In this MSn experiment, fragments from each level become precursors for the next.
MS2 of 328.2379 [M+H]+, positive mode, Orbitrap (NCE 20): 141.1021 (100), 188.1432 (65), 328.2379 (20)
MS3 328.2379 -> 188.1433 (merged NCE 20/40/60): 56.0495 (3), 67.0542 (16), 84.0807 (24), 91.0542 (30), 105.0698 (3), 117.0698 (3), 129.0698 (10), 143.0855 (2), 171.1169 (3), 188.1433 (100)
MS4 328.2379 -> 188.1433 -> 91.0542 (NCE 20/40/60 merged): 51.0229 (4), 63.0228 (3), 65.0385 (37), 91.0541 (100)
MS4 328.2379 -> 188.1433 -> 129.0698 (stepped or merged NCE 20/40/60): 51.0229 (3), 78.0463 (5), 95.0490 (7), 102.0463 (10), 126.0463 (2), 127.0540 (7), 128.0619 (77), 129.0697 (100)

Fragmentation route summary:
C20H30N3O+ -(C7H12N2O)-> C13H18N+ -(C6H11N)-> C7H7+
C20H30N3O+ -(C7H12N2O)-> C13H18N+ -(C3H9N)-> C10H9+
formula: C20H29N3O
smiles: c1cccc(C2CC3CCC(C2)N3C(=O)NC2CCCN(C)C2)c1
